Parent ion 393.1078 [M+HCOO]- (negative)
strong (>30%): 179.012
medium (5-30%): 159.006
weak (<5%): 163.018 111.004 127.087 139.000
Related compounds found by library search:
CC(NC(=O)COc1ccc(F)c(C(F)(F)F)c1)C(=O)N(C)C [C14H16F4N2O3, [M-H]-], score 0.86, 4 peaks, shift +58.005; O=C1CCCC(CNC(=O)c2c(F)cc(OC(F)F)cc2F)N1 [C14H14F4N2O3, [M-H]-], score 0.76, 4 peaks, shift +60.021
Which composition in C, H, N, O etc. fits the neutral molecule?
C15H16F4N2O3
State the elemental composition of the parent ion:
C16H17F4N2O5-
Determine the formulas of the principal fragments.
179.012 C7H3F4O-, 159.006 C7H2F3O-
Going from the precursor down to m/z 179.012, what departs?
C9H14N2O4
Molecular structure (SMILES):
c1c(OCC(=O)N2CCCC(C(N)=O)C2)ccc(F)c1C(F)(F)F
What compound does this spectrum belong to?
1-{2-[4-fluoro-3-(trifluoromethyl)phenoxy]acetyl}piperidine-3-carboxamide
MS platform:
Bruker timsTOF Pro 2
Which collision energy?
60 eV
CCS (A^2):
184.3
